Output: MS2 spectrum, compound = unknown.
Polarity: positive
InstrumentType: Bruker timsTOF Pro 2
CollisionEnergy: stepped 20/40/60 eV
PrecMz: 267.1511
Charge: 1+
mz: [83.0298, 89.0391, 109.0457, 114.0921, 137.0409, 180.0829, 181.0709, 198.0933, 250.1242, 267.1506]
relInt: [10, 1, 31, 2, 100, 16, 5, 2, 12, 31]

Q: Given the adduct [M+H]+, what is the neutral mass? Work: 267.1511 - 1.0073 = 266.1438 Da.
Within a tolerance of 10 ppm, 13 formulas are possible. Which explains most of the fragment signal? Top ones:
C14H19FN2O2 +2.9 ppm, 96%
C17H18N2O +7.2 ppm, 74%
C7H16F2N8O +8.7 ppm, 79%
The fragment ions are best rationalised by C14H19FN2O2 (delta +2.9 ppm, RDBE 6).
Can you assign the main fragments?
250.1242 C14H17FNO2+, loss of ammonia (H3N)
180.0829 C10H11FNO+, loss of morpholine (C4H9NO)
137.0409 C8H6FO+, loss of C6H14N2O
109.0457 C7H6F+, loss of C7H14N2O2; fluorobenzyl
Substructure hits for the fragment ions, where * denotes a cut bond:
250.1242 *C(C)C1CN(C(=O)c2ccc(C)cc2F)CCO1
137.0409 *C(=O)c1ccc(C)cc1F
109.0457 *c1ccc(C)cc1F
This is 1-[4-(2-fluoro-4-methylbenzoyl)morpholin-2-yl]ethan-1-amine (C14H19FN2O2): Cc1ccc(C(=O)N2CCOC(C(C)N)C2)c(F)c1
